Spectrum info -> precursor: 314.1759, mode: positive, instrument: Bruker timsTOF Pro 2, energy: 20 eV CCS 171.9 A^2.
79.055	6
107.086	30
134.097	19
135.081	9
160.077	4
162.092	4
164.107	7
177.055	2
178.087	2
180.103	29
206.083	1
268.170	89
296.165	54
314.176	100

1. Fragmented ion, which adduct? [M+H]+
2. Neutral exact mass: 313.1678
3. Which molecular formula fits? C19H23NO3
4. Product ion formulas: 296.165 C19H22NO2+; 268.170 C18H22NO+; 107.086 C8H11+
5. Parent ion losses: H2O (water) to 296.165, CH2O2 (formic acid (or H2O + CO)) to 268.170
6. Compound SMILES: CC(CNC(=O)C1CC2C=CC1CC2)(C(=O)O)c1ccccc1
